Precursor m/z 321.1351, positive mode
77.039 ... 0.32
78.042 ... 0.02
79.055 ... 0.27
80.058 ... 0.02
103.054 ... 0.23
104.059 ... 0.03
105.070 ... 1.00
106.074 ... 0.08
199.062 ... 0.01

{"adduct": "[M+H]+", "candidate_formulas": "C18H16N4O2 (+1.6 ppm), C15H20N4O2S (-9.0 ppm), C10H23ClF2N4OS (+9.1 ppm); 54 CHNOPSFCl formulas within 10 ppm", "formula": "C18H16N4O2", "smiles": "Cc1ccc(Cn2cccc(NC(=O)c3cnccn3)c2=O)cc1", "instrument": "Bruker timsTOF Pro 2", "collision_energy": "60 eV", "ccs": "177.8"}
